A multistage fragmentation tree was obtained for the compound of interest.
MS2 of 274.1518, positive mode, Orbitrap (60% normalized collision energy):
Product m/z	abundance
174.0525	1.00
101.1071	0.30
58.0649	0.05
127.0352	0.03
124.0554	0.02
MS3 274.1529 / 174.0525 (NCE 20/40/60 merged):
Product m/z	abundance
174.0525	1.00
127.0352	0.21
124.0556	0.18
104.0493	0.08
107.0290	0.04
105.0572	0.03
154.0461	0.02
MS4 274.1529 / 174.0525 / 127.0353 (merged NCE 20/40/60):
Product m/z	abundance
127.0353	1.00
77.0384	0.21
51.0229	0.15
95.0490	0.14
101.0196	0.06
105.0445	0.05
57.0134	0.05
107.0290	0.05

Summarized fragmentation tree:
C13H19F3N3+, minus C5H12N2 gives C8H7F3N+, minus CH2FN gives C7H5F2+
Question: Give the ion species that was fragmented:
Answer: [M+H]+
Question: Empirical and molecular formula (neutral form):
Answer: C13H18F3N3
Question: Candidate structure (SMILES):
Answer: CN1CCN(Cc2ccc(N)cc2C(F)(F)F)CC1
